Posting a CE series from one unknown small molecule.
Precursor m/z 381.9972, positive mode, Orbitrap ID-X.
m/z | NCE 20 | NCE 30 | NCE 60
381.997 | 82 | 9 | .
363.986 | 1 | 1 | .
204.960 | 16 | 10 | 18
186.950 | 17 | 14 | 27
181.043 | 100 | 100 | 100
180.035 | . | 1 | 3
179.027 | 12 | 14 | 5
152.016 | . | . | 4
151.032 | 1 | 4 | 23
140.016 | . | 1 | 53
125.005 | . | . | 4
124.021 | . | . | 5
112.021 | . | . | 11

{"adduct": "[M+H]+", "fragments": "186.950 C5H4BrN2O+; 181.043 C8H9N2OS+; 179.027 C8H7N2OS+; 151.032 C7H7N2S+", "formula": "C13H12BrN5O2S", "class": "Thienopyrimidines", "smiles": "Cc1cc2c(=O)n(NC(=O)c3nn(C)cc3Br)c(C)nc2s1", "name": "4-bromo-N-(2,6-dimethyl-4-oxothieno[2,3-d]pyrimidin-3(4H)-yl)-1-methyl-1H-pyrazole-3-carboxamide"}
